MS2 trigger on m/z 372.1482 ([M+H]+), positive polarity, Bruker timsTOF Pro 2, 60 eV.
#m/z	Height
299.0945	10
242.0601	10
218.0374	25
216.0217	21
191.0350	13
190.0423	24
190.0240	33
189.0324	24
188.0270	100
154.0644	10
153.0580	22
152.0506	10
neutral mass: 371.1401
candidate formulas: C16H23FN3O4P (-0.3 ppm), C20H22ClN3O2 (+2.3 ppm), C13H24F2N3O5P (-3.3 ppm), C10H20ClF2N9O2 (+3.4 ppm), C13H24F3N5S2 (-4.3 ppm); 77 CHNOPSFCl formulas within 10 ppm
formula: C20H22ClN3O2
fragments: 218.0374 C12H9ClNO+; 216.0217 C12H7ClNO+; 190.0423 C11H9ClN+; 188.0270 C11H7ClN+; 153.0580 C11H7N+
rdbe: 11
smiles: CCNC(=O)C1(NC(=O)c2cncc(-c3ccc(Cl)cc3)c2)CCCC1
